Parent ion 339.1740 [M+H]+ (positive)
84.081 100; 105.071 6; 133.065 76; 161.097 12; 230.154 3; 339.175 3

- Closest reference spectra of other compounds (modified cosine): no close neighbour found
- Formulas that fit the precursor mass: C17H26N2O3S (+0.9 ppm), C19H27ClO3 (+5.5 ppm), C17H29ClF2S (+6.1 ppm); 42 CHNOPSFCl formulas within 10 ppm
- Write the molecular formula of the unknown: C17H26N2O3S
- Structure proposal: CCNS(=O)(=O)C1CCN(CCCc2ccc3c(c2)CCO3)C1
- Instrument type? Bruker timsTOF Pro 2
- Collision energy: 40 eV
- CCS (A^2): 175.4
